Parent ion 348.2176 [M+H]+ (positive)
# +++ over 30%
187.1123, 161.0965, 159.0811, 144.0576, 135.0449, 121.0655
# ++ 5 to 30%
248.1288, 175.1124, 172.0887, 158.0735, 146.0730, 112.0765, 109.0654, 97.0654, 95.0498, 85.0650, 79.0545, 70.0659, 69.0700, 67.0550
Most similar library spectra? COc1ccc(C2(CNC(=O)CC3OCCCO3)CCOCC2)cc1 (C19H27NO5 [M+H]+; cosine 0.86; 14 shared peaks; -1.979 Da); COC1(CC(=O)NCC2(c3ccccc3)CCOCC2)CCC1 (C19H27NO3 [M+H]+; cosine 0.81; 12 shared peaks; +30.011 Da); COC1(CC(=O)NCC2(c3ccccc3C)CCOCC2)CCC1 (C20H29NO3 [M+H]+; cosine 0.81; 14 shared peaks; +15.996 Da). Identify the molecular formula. C20H29NO4. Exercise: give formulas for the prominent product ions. 187.1123 C13H15O+; 161.0965 C11H13O+; 159.0811 C11H11O+; 135.0449 C8H7O2+; 121.0655 C8H9O+. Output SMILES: COc1ccc(C2(CNC(=O)CC3(OC)CCC3)CCOCC2)cc1. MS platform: Bruker timsTOF Pro 2. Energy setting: 40 eV. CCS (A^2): 187.0.
